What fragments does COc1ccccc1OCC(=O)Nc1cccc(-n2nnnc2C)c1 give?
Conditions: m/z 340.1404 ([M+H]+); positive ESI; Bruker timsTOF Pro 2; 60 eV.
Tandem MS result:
77.0391 39 C6H5+
104.0498 100 C7H6N+
121.0290 99 C7H5O2+
122.0363 77
145.0763 62
146.0716 80
147.0791 99
160.0877 51
Ion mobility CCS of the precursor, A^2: 188.7
